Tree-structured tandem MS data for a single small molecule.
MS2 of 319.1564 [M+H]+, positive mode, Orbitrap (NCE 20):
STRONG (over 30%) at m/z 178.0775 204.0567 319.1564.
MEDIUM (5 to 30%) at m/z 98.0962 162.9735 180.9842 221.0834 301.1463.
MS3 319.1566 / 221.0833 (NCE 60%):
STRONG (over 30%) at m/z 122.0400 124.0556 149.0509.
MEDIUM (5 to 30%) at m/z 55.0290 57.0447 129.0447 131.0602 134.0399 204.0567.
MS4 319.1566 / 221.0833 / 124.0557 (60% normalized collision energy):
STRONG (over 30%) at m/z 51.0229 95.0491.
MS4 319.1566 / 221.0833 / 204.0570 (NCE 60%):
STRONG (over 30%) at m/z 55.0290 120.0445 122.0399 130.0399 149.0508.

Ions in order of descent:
C16H20FN4O2+, minus C6H10O gives C10H10FN4O+, minus H3N gives C10H7FN3O+
- What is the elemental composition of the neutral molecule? C16H19FN4O2
- Molecular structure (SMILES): O=C(Nc1cnn(-c2ccccc2F)c1)NC1CCC(O)CC1
